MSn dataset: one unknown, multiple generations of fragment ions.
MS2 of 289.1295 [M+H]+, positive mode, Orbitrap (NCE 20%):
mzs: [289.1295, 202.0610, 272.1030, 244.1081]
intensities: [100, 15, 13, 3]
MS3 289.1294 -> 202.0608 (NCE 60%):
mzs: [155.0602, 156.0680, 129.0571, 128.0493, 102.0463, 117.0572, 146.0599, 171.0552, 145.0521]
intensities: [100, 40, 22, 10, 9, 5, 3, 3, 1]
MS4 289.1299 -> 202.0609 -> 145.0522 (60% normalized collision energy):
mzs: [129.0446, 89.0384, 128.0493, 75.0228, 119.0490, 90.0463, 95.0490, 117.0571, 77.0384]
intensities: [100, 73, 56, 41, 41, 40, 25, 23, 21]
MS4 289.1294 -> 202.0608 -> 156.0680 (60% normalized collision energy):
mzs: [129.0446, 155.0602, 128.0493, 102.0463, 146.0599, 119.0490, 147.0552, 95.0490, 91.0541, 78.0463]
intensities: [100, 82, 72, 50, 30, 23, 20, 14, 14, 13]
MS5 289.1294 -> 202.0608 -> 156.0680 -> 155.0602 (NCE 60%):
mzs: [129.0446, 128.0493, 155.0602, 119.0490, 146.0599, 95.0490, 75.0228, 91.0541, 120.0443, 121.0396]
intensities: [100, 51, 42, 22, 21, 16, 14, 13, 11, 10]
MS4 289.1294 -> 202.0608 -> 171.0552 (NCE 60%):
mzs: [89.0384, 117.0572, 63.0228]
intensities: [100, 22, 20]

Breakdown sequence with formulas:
C14H17N4O3+ -(C4H9NO)-> C10H8N3O2+ -(NO2)-> C10H8N2+ -(H)-> C10H7N2+
C14H17N4O3+ -(C4H9NO)-> C10H8N3O2+ -(HNO)-> C10H7N2O+
formula: C14H16N4O3
smiles: c1cc(NCC(C)(C)C(N)=O)c2cccc([N+](=O)[O-])c2n1
